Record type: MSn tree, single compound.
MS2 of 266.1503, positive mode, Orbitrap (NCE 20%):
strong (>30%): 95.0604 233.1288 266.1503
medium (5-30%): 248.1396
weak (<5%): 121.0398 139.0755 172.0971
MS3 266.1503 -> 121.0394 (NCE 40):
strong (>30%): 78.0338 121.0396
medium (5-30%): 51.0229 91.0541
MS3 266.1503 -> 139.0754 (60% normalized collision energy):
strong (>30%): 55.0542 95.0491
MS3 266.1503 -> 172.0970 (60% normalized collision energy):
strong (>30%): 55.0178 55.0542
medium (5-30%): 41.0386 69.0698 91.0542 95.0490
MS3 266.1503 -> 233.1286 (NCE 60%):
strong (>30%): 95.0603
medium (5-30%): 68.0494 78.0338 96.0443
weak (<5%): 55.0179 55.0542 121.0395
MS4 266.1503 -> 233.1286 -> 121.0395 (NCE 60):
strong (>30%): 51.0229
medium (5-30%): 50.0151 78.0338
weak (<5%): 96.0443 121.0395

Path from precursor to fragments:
C13H20N3O3+ -(C7H15NO2)-> C6H5N2O+
C13H20N3O3+ -(C5H9N3O)-> C8H11O2+
C13H20N3O3+ -(C5H6N2)-> C8H14NO3+
C13H20N3O3+ -(H3NO)-> C13H17N2O2+ -(C7H12O)-> C6H5N2O+
adduct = [M+H]+
formula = C13H19N3O3
name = pyroxamide
smiles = O=C(CCCCCCC(=O)Nc1cccnc1)NO
